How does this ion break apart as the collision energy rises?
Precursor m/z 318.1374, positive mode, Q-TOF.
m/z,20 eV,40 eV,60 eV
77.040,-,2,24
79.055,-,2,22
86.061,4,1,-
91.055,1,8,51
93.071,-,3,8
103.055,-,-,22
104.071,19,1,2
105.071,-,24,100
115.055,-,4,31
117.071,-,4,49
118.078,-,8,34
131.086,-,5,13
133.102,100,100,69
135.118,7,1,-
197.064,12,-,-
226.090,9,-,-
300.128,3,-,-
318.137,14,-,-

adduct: [M+H]+
formula: C14H23NO5S
smiles: c1(C)c(C)cc(C)c(C)c1S(=O)(=O)NCC(O)(CO)CO
name: 2-[(2,3,5,6-tetramethylbenzenesulfonamido)methyl]propane-1,2,3-triol
